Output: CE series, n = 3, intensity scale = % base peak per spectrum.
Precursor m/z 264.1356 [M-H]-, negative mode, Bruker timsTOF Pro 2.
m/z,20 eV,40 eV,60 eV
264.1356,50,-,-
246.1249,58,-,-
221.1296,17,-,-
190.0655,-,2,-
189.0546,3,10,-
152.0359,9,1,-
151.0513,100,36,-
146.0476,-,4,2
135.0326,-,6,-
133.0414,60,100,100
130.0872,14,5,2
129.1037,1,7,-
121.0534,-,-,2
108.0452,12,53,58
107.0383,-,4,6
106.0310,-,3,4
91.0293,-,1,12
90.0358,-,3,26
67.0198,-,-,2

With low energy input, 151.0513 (C7H7N2O2-) is the prominent product ion; with high energy input, 133.0414 (C7H5N2O-) is.
- Major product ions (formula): 246.1249 C13H16N3O2-, 221.1296 C12H17N2O2-, 151.0513 C7H7N2O2-, 133.0414 C7H5N2O-, 108.0452 C6H6NO-, 90.0358 C6H4N-
- Provide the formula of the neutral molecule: C13H19N3O3
- SMILES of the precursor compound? CCCCN(CC(N)=O)C(=O)c1ccc(C)[nH]c1=O
- Compound: 2-[N-butyl-1-(6-methyl-2-oxo-1,2-dihydropyridin-3-yl)formamido]acetamide
